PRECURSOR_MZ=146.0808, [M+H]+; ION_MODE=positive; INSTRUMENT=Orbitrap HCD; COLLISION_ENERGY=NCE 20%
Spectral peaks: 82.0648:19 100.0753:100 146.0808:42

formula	C6H11NO3
precursor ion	C6H12NO3+
smiles	CC1(C(=O)O)CC(O)CN1
